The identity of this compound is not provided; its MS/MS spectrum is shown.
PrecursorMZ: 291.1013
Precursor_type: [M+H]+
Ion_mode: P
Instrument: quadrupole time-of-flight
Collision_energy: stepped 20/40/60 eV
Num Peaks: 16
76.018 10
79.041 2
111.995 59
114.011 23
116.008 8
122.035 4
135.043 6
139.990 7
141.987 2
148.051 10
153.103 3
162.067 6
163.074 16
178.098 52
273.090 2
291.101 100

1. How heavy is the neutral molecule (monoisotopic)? 290.0934
2. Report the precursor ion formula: C14H16ClN4O+
3. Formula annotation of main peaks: 178.098 C9H12N3O+, 139.990 C6H3ClNO+, 114.011 C5H5ClN+, 111.995 C5H3ClN+, 76.018 C5H2N+
4. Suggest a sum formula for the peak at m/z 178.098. C9H12N3O+
5. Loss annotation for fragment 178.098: C5H4ClN
6. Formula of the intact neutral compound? C14H15ClN4O
7. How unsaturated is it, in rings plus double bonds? 9
8. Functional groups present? amide, pyridine, aryl chloride
9. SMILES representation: c1(NC(=O)c2cc(Cl)ccn2)ccc(C(C)(C)C)nn1
